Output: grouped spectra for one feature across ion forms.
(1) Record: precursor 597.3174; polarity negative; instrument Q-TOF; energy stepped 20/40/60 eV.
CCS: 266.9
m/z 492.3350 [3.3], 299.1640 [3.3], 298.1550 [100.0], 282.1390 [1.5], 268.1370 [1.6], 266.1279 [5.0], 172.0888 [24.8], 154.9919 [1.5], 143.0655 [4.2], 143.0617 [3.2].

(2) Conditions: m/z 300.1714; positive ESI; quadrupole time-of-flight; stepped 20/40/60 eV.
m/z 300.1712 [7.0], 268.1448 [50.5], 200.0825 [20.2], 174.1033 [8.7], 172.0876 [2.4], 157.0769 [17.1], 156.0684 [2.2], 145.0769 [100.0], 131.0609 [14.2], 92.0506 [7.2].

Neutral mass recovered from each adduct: 299.1623 from 597.3174 as [2M-H]-, 299.1641 from 300.1714 as [M+H]+.
1. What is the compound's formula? C17H21N3O2
2. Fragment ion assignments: from the [M+H]+ precursor, 268.1448 C16H18N3O+; 200.0825 C11H10N3O+; 157.0769 C10H9N2+; 145.0769 C9H9N2+; 131.0609 C8H7N2+
3. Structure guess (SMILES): COC1(CC(=O)N2CC(c3nc4ccccc4[nH]3)C2)CCC1
